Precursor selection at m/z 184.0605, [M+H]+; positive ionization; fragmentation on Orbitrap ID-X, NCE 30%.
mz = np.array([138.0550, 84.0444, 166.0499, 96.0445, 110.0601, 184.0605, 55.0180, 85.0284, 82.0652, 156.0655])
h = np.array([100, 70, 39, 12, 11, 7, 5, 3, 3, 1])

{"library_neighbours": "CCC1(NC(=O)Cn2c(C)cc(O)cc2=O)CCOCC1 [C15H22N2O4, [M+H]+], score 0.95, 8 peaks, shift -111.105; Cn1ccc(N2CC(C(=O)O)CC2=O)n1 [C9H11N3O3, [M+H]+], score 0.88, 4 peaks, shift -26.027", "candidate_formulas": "C8H9NO4 (+0.4 ppm), C6H11F2NOS (+1.5 ppm)", "formula": "C8H9NO4", "precursor_ion": "C8H10NO4+", "fragments": "166.0499 C8H8NO3+, 138.0550 C7H8NO2+, 110.0601 C6H8NO+, 96.0445 C5H6NO+, 84.0444 C4H6NO+", "smiles": "Cc1cc(O)cc(=O)n1CC(=O)O"}
